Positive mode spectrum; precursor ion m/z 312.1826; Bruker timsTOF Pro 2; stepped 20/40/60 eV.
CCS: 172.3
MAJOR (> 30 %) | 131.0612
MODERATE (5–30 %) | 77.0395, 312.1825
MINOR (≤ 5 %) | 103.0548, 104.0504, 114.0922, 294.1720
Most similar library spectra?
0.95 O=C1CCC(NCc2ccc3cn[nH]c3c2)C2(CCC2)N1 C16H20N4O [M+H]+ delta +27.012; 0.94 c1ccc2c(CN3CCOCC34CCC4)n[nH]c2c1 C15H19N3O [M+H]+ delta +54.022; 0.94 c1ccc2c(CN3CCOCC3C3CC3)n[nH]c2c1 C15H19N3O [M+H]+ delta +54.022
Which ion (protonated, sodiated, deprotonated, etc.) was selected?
[M+H]+
Neutral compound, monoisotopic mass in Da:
311.1746
Which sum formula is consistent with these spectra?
C17H21N5O
Write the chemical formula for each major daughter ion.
131.0612 C8H7N2+, 104.0504 C7H6N+, 77.0395 C6H5+
Informative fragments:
77.0395 = phenyl
Annotation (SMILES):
OC1CC(Cn2cccn2)CC1NCc1cccc2cn[nH]c12
